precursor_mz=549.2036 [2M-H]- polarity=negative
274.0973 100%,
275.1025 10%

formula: C17H13N3O
precursor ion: C34H25N6O2-
fragments: 274.0973 C17H12N3O-
instrument: Bruker timsTOF Pro 2
collision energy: stepped 20/40 eV
ccs: 231.3
